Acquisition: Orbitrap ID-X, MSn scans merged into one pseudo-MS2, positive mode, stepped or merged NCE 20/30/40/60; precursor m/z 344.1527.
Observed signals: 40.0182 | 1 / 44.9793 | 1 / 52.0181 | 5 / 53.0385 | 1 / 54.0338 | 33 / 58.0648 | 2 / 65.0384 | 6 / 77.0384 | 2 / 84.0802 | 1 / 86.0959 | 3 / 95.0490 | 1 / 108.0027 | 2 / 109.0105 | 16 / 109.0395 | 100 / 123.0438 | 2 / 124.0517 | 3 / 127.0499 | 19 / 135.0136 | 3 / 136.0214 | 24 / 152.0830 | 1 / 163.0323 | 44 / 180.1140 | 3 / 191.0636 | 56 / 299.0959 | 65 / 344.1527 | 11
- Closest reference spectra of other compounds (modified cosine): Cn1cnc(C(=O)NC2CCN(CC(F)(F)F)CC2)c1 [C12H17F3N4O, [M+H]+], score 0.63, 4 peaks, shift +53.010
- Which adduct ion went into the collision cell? [M+H]+
- Possible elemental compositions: C12H21F4N5S (+0.1 ppm), C17H21N5OS (-3.7 ppm), C14H22ClF4N3 (+4.6 ppm); 25 CHNOPSFCl formulas within 5 ppm
- Assigned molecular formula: C17H21N5OS
- Identify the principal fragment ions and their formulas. 299.0959 C15H15N4OS+; 191.0636 C10H11N2S+; 109.0395 C5H5N2O+
- Which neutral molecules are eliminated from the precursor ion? C2H7N (dimethylamine or ethylamine) to 299.0959
- Can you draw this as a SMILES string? C(CCN(C(=O)c1ccn(C)n1)c1nc2ccccc2s1)N(C)C
